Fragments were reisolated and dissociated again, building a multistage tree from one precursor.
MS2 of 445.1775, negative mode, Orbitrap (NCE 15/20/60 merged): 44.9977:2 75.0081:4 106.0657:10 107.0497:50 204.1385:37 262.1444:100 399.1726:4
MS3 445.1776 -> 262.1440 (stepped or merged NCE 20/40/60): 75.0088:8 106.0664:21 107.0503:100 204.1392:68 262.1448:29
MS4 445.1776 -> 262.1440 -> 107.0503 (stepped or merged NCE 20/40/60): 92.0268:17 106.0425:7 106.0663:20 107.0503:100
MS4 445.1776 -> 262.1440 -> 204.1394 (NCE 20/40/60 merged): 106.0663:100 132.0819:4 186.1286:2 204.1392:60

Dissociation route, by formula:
C23H26FN2O6- -(C8H6FNO3)-> C15H20NO3- -(C8H13NO2)-> C7H7O-
C23H26FN2O6- -(C8H6FNO3)-> C15H20NO3- -(C2H2O2)-> C13H18NO-
Q: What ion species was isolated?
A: [M+HCOO]-
Q: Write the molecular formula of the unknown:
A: C22H25FN2O4
Q: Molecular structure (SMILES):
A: N(C(=O)OC1CCCC(NC(=O)COc2cccc(C)c2)C1)c1ccc(F)cc1
